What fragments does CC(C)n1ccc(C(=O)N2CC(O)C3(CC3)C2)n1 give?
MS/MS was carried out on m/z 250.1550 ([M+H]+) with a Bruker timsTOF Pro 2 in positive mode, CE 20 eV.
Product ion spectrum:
strong (>30%): 137.072 [C7H9N2O+]
medium (5-30%): 95.024 [C4H3N2O+] 166.098 [C8H12N3O+] 232.145 [C13H18N3O+] 250.155 [C13H20N3O2+]
weak (<5%): 96.081 [C6H10N+]
CCS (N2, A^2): 157.7
